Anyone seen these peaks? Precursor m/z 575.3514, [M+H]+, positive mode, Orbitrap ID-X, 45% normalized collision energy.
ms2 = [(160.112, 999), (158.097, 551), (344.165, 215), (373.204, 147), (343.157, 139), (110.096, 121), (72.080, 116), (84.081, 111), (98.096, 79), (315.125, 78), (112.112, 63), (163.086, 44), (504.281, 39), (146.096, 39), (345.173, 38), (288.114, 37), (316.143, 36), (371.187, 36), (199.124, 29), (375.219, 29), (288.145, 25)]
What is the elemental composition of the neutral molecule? C36H42N6O
Proposed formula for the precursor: C36H43N6O+
Major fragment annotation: 344.165 C21H20N4O+, 160.112 C11H14N+, 158.097 C11H12N+
Which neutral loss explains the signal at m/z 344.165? C15H23N2
Chemotaxonomic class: Benzenoids > Benzene and substituted derivatives > Biphenyls and derivatives
Proposed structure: Cc1cn(CCN2CCN(c3ccccc3-c3cc(C#N)cc(C(=O)NCCCN4CCCC4)c3)CC2)c2ccccc12
